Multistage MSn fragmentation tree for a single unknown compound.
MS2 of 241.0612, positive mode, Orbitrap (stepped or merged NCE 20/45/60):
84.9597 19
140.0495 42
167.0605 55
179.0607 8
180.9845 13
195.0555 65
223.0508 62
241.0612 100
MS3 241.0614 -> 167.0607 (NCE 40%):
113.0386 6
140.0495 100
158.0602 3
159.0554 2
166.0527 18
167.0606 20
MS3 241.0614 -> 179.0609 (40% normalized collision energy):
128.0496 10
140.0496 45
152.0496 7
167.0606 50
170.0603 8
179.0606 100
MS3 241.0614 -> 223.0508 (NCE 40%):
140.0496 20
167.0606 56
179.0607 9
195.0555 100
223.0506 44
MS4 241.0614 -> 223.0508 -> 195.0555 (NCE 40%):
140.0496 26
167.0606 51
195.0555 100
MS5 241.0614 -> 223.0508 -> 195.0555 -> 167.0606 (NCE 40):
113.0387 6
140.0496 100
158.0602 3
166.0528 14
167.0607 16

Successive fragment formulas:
C13H9N2O3+ -(C2H2O3)-> C11H7N2+
C13H9N2O3+ -(CH2O3)-> C12H7N2+
C13H9N2O3+ -(H2O)-> C13H7N2O2+ -(CO)-> C12H7N2O+ -(CO)-> C11H7N2+
{"adduct": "[M+H]+", "formula": "C13H8N2O3", "class": "Organoheterocyclic compounds / Phenanthrolines", "name": "1,4-DPCA", "smiles": "O=C(O)c1c[nH]c2c(ccc3cccnc32)c1=O"}
